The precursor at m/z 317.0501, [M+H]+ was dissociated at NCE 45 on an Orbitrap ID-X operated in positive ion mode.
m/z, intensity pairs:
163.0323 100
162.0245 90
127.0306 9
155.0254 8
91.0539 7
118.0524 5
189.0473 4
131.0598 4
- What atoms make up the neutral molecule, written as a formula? C16H13ClN2OS
- Key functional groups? ketone; aniline nitrogen; benzene ring; pyridine; thiophene; aryl chloride
- What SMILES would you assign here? Cc1cc(C)c2c(N)c(C(=O)c3cccc(Cl)c3)sc2n1
- What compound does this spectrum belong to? (3-amino-4,6-dimethylthieno[2,3-b]pyridin-2-yl)(3-chlorophenyl)methanone
